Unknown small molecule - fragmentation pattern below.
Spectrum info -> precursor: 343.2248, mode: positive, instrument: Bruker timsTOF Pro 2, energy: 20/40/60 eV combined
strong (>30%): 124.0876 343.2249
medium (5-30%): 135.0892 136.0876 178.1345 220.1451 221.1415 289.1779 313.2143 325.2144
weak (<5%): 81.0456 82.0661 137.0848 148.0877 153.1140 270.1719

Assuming [M+H]+, subtracting the adduct gives 343.2248 - 1.0073 = 342.2175 Da for the neutral.
Even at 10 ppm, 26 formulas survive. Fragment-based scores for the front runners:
C15H27FN6O2 -1.3 ppm, 80%
C18H26N6O +2.1 ppm, 87%
C16H31N4O2P -2.7 ppm, 82%
C17H31ClN4O -3.3 ppm, 72%
C15H30N6OS -7.8 ppm, 75%
The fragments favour C18H26N6O (+2.1 ppm; RDBE 9).
Peak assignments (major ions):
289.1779 C14H21N6O+, loss of C4H6
221.1415 C11H17N4O+, loss of C7H10N2
178.1345 C10H16N3+, loss of C8H11N3O
136.0876 C7H10N3+, loss of C11H17N3O
124.0876 C6H10N3+, loss of C12H17N3O
Substructure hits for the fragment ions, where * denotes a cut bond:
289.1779 *n1nccc1C1OCCC1NCc1nnc(C2CC2)n1C
221.1415 *C1OCCC1NCc1nnc(C2CC2)n1C
136.0876 *Cc1nnc(C2CC2)n1C
124.0876 *c1nnc(C2CC2)n1C
Everything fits Cn1c(CNC2CCOC2c2ccnn2CC2CC2)nnc1C1CC1, a C18H26N6O molecule.
Stereochemistry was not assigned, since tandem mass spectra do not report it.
